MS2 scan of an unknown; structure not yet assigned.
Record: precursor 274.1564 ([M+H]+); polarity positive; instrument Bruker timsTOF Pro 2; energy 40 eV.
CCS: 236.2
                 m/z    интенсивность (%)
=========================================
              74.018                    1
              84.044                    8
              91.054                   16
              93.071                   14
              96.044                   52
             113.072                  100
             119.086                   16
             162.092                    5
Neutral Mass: 273.1477
Precursor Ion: C15H20N3O2+
Fragments: 119.086 C9H11+, 113.072 C5H9N2O+, 96.044 C5H6NO+, 93.071 C7H9+, 91.054 C7H7+
Diagnostic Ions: 91.054 = benzyl/tropylium
Formula: C15H19N3O2
Rdbe: 8
Groups: urea; benzene ring
Smiles: N(CCc1ccccc1C)C(=O)NCc1cc(C)on1
